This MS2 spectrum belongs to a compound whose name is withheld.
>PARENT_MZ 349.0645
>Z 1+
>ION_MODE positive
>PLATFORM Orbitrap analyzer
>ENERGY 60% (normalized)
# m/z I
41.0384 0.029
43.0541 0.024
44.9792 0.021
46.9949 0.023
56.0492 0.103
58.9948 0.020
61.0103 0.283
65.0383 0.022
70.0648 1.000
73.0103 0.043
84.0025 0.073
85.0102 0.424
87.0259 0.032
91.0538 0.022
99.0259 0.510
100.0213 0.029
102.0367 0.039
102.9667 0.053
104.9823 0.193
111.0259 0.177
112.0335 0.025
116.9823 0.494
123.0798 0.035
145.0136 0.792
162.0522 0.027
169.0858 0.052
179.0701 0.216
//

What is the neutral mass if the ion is [M+H-H2O]+? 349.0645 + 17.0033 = 366.0678 Da.
Of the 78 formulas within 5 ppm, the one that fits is C14H17F3N2O2S2 (-1.5 ppm, RDBE 6).
Here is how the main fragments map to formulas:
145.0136 C6H9S2+, loss of C8H7F3N2O
116.9823 C4H5S2+, loss of C10H11F3N2O
111.0259 C6H7S+, loss of C8H9F3N2OS
104.9823 C3H5S2+, loss of C11H11F3N2O
99.0259 C5H7S+, loss of C9H9F3N2OS
85.0102 C4H5S+, loss of C10H11F3N2OS
70.0648 C4H8N+, loss of C10H8F3NOS2
61.0103 C2H5S+, loss of C12H11F3N2OS
56.0492 C3H6N+, loss of C11H10F3NOS2
Note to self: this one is O=C(NCC1(O)CSCCSC1)Nc1ccc(C(F)(F)F)cc1, C14H17F3N2O2S2.
